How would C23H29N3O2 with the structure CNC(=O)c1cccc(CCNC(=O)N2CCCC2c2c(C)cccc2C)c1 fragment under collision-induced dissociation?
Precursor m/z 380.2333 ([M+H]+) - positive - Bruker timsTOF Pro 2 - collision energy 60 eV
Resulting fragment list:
strong (>30%): 162.092 [C10H12NO+] 159.117 [C12H15+] 144.094 [C11H12+] 142.078 [C11H10+] 131.086 [C10H11+] 131.050 [C9H7O+] 129.071 [C10H9+] 119.086 [C9H11+] 105.070 [C8H9+] 103.055 [C8H7+] 91.055 [C7H7+] 70.066 [C4H8N+]
CCS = 184.1
